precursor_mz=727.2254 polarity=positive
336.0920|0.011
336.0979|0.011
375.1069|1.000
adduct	[2M+Na]+
neutral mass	352.1172
formula	C18H16N4O4
groups	amide, methoxy, benzene ring
smiles	COc1cc(NC(=O)c2cnc3ccccc3n2)c(C(N)=O)cc1OC
instrument	Bruker timsTOF Pro 2
collision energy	20/40/60 eV combined
ccs	255.8
